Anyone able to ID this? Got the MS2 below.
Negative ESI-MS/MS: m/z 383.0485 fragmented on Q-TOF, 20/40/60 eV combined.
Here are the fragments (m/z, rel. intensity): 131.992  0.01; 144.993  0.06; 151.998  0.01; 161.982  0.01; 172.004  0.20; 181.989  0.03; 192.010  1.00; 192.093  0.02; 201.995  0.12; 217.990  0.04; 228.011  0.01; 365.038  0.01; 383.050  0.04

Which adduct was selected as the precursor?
[M-H]-
So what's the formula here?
C17H12F4N2O2S
Structural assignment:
O=C(CC1Sc2ccc(C(F)(F)F)cc2NC1=O)Nc1ccc(F)cc1
